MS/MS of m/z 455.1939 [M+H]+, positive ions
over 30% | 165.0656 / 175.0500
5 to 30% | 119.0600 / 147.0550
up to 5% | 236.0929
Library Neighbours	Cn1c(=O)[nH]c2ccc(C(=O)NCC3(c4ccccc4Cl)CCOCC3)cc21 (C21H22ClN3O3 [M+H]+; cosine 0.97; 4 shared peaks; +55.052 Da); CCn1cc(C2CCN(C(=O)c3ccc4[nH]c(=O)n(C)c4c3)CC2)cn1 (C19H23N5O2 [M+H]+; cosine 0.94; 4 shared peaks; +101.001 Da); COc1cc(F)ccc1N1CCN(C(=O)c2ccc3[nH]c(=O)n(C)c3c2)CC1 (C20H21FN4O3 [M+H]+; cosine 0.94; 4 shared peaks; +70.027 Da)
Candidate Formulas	C24H22N8O2 (+0.1 ppm), C21H31N2O7P (-0.6 ppm), C21H31FN4O2S2 (-1.4 ppm), C17H31ClF4N2O5 (+1.9 ppm), C15H31ClN8O4S (-2.5 ppm); 114 CHNOPSFCl formulas within 5 ppm
Formula	C24H22N8O2
Fragments	175.0500 C9H7N2O2+, 147.0550 C8H7N2O+, 119.0600 C7H7N2+
Smiles	C1C(CCNC(=O)c2ccc3[nH]c(=O)n(C)c3c2)c2ccccc2N1c1ncnc2[nH]ncc12
Instrument	Orbitrap ID-X
Collision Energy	60% (normalized)
